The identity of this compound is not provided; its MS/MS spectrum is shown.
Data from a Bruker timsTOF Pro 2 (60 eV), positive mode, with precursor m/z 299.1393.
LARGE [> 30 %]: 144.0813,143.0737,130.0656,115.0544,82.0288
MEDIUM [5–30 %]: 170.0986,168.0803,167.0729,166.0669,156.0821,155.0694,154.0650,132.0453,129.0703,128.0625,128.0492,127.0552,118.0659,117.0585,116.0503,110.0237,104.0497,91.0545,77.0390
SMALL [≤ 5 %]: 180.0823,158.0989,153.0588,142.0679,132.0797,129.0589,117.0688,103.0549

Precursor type [M+H]+; M(neutral) = 299.1393 - 1.0073 = 298.1320 Da.
Taking C17H18N2O3 from the 34 candidates at 10 ppm (+0.9 ppm error, RDBE 10).
Major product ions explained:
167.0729 C12H9N+, loss of C5H10NO3
156.0821 C11H10N+, loss of C6H9NO3
144.0813 C10H10N+, loss of C7H9NO3
143.0737 C10H9N+, loss of C7H10NO3
130.0656 C9H8N+, loss of C8H11NO3
128.0625 C10H8+, loss of C7H11N2O3
115.0544 C9H7+, loss of C8H12N2O3
110.0237 C5H4NO2+, loss of C12H15NO
82.0288 C4H4NO+, loss of C13H15NO2
Substructure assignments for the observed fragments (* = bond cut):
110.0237 *C(=O)c1cc(C)no1
82.0288 *c1cc(C)no1
The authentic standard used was 1-(3-methyl-1,2-oxazole-5-carbonyl)-1,2-dihydrospiro[indole-3,4'-oxane], C17H18N2O3, SMILES Cc1cc(C(=O)N2CC3(CCOCC3)c3ccccc32)on1.
